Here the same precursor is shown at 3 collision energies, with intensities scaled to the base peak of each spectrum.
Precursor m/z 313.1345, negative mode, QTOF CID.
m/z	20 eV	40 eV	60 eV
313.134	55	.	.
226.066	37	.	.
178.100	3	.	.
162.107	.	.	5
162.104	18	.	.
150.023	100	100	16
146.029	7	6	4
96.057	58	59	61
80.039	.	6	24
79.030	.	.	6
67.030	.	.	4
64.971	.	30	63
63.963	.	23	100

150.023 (C4H8NO3S-) rules the low-energy spectrum, and 63.963 (O2S-) rules the high-energy one.
ADDUCT	[M-H]-
FRAGMENTS	226.066 C9H12N3O2S-, 162.104 C9H12N3-, 150.023 C4H8NO3S-, 96.057 C4H6N3-, 80.039 C4H4N2-, 64.971 HO2S-, 63.963 O2S-
FORMULA	C13H22N4O3S
SMILES	O=S(=O)(C1CCCN(Cc2ncc[nH]2)C1)N1CCOCC1
